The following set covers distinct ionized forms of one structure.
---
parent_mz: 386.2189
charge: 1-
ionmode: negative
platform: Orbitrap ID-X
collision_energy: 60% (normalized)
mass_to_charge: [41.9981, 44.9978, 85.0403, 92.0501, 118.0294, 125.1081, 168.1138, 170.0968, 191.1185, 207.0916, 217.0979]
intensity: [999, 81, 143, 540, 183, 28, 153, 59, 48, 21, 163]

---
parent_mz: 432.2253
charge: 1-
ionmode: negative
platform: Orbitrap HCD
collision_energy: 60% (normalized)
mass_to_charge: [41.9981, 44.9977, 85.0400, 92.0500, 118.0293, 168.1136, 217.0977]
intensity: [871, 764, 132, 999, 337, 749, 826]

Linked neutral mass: 387.2262 from 386.2189 as [M-H]-; 387.2271 from 432.2253 as [M+HCOO]-
FORMULA: C20H29N5O3
FRAGMENTS: from the [M-H]- precursor, 217.0979 C12H13N2O2-; 168.1138 C8H14N3O-; 118.0294 C7H4NO-; 92.0501 C6H6N-; 41.9981 CNO-
SMILES: O=C(Nc1cccc(C(=O)NC(C)(C)C)c1)N1CCC(N2CCNC2=O)CC1
